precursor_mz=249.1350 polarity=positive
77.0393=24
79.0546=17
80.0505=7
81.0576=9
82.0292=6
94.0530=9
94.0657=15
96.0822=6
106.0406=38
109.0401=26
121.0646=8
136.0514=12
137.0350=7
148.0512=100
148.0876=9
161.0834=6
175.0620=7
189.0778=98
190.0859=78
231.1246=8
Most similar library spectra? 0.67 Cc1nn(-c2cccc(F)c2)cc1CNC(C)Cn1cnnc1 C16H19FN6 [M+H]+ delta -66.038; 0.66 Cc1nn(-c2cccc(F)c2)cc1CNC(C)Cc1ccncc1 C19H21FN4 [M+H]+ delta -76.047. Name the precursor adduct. [M+H]+. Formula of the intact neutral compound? C12H16N4O2. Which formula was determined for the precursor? C12H17N4O2+. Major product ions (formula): 189.0778 C9H9N4O+; 148.0512 C7H6N3O+; 109.0401 C5H5N2O+; 106.0406 C5H4N3+; 77.0393 C6H5+. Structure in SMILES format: COc1cc(C(=O)N2CC3CCC3(N)C2)ncn1. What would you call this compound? rac-(1R,5S)-3-(6-methoxypyrimidine-4-carbonyl)-3-azabicyclo[3.2.0]heptan-1-amine. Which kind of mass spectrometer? Bruker timsTOF Pro 2. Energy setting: 40 eV. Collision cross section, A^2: 155.1.
